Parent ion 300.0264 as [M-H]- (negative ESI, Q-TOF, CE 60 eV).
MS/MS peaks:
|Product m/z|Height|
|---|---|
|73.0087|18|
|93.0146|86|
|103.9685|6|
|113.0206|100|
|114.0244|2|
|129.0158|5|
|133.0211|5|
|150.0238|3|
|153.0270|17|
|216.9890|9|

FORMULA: C11H9F2N3O3S
SMILES: O=S(=O)(Nc1nnc(C2CC2)o1)c1cccc(F)c1F
